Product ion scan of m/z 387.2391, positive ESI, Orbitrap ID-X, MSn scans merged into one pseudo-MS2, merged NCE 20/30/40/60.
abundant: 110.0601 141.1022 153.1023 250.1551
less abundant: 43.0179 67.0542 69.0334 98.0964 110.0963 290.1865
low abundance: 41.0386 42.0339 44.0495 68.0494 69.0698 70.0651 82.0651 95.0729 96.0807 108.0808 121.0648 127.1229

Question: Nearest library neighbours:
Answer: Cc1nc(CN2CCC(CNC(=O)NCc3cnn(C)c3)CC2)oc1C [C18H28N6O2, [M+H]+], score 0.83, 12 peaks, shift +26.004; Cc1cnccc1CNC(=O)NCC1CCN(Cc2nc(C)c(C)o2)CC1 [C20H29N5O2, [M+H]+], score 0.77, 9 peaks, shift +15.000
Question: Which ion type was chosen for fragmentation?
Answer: [M+H]+
Question: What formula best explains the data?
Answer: C21H30N4O3
Question: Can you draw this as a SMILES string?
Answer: Cc1nc(CN2CCC(CNC(=O)NCc3cccc(CO)c3)CC2)oc1C
